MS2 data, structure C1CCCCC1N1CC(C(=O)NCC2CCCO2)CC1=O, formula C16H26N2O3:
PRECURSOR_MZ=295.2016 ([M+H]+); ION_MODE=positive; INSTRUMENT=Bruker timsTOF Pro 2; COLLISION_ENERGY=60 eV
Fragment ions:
strong (>30%): 83.0862 [C6H11+],84.0449 [C4H6NO+],85.0653 [C5H9O+],100.0394 [C4H6NO2+],112.0397 [C5H6NO2+]
medium (5-30%): 65.0392 [C5H5+],67.0552 [C5H7+],81.0706 [C6H9+],82.0647 [C5H8N+],83.0129 [C4H3O2+],84.0816 [C5H10N+],94.0660 [C6H8N+],96.0446 [C5H6NO+],102.0909 [C5H12NO+],110.0963 [C7H12N+],112.1125 [C7H14N+],122.0607 [C7H8NO+]
weak (<5%): 70.0654 [C4H8N+],72.0445 [C3H6NO+],120.0815 [C8H10N+]
Ion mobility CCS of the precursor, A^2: 177.6
